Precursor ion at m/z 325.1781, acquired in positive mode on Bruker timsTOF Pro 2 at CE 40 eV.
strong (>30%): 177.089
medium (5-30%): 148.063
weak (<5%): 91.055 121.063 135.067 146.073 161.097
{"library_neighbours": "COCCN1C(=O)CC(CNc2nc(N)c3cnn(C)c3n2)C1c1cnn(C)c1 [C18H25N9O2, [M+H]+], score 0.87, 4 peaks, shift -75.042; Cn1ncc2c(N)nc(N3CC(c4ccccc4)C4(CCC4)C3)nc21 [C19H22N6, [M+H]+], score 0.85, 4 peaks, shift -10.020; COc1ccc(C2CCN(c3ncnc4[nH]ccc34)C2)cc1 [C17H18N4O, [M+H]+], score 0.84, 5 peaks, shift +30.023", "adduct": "[M+H]+", "candidate_formulas": "C17H20N6O (+3.0 ppm), C13H26ClFN4O2 (-6.2 ppm), C14H24N6OS (-7.4 ppm), C16H27F3OS (-8.2 ppm); 34 CHNOPSFCl formulas within 10 ppm", "formula": "C17H20N6O", "fragments": "177.089 C7H9N6+, 161.097 C11H13O+, 148.063 C6H6N5+", "diagnostic_ions": "91.055 = benzyl/tropylium", "smiles": "COc1ccc(C2CCN(c3nc(N)c4cnn(C)c4n3)C2)cc1"}
